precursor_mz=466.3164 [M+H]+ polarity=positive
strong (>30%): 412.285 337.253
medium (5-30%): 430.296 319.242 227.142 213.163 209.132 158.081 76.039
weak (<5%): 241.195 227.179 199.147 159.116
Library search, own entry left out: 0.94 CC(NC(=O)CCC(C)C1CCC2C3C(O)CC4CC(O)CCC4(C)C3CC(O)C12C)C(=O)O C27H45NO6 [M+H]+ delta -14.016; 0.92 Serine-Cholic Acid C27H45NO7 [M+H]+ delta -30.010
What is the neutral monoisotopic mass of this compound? 465.3090
What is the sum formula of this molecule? C26H43NO6
Rings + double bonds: 6
Which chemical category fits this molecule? Lipids and lipid-like molecules > Steroids and steroid derivatives > Bile acids, alcohols and derivatives
Biosynthetic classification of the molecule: Terpenoids; Steroids
Which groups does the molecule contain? carboxylic acid; amide; alcohol; steroid-type tetracycle
Molecular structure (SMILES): CC(CCC(=O)NCC(=O)O)C1CCC2C3C(O)CC4CC(O)CCC4(C)C3CC(O)C12C
Library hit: Glycocholic acid
Typical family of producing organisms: Hominidae
MS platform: Orbitrap ID-X
Which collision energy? NCE 20%
